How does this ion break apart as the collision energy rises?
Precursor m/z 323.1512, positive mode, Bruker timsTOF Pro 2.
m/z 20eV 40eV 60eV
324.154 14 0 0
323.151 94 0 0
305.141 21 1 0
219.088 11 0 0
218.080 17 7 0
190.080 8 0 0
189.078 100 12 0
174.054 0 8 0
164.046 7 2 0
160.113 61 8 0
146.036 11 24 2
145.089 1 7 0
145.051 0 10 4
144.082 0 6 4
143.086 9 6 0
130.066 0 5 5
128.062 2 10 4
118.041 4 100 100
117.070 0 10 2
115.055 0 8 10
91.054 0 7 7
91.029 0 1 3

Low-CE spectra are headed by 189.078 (C9H9N4O+); high-CE spectra are headed by 118.041 (C6H4N3+).
{"adduct": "[M+H]+", "formula": "C18H18N4O2", "smiles": "CC1(c2ccccc2)CN(C(=O)c2ccc3nc[nH]c3n2)CCO1"}
